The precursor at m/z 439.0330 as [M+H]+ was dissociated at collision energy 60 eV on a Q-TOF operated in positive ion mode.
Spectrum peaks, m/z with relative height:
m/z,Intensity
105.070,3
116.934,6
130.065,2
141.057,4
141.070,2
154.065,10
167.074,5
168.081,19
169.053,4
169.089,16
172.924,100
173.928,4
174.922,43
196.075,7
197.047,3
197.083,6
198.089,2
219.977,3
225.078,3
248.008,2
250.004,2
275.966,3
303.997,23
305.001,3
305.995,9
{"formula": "C18H19BrN2O4S", "smiles": "O=C(c1ccc(Br)o1)N1CCCc2cc(S(=O)(=O)N3CCCC3)ccc21"}
